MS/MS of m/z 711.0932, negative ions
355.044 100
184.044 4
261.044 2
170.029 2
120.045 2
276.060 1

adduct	[2M-H]-
neutral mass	356.0501
formula	C14H16N2O5S2
groups	sulfonamide; benzene ring
smiles	CNS(=O)(=O)c1ccc(Oc2ccc(S(=O)(=O)NC)cc2)cc1
instrument	Bruker timsTOF Pro 2
collision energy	stepped 20/40/60 eV
ccs	249.3
